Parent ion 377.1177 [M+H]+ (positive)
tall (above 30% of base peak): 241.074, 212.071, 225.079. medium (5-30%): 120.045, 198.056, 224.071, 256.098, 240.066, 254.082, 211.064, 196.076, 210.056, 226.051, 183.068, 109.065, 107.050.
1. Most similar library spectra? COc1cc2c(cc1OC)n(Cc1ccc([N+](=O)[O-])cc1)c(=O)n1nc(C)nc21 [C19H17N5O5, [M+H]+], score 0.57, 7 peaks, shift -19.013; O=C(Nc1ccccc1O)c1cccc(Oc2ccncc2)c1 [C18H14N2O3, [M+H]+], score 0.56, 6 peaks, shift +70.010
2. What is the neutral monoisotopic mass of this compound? 376.1093
3. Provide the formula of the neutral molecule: C18H20N2O5S
4. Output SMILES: C=CCNC(=O)c1ccccc1NS(=O)(=O)c1cc(OC)ccc1OC
5. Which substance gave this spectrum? 2-(2,5-dimethoxybenzenesulfonamido)-N-(prop-2-en-1-yl)benzamide
6. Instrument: Bruker timsTOF Pro 2
7. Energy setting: 40 eV
8. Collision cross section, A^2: 183.1
